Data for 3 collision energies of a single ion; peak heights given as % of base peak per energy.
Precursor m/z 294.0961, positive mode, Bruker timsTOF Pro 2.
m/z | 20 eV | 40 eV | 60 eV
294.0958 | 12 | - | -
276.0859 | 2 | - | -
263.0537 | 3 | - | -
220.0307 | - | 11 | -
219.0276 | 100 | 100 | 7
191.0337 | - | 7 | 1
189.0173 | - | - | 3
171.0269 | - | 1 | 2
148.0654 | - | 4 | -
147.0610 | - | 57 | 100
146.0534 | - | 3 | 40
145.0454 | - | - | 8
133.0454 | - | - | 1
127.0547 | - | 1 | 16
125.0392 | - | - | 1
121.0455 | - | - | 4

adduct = [M+H]+
formula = C15H16FNO2S
smiles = Cc1cc(C(=O)N(C)CCO)sc1-c1ccc(F)cc1
